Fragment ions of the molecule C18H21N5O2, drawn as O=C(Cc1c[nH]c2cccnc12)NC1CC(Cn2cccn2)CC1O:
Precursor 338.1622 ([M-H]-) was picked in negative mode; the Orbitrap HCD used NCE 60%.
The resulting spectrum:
MZ = 41.9981, 67.0296, 117.0452, 129.0453, 130.0532, 131.0609, 147.0557, 157.0400, 173.0349, 174.0669
Intensity = 25.6, 73.2, 4.4, 33.0, 2.5, 100.0, 75.9, 19.6, 2.1, 4.5
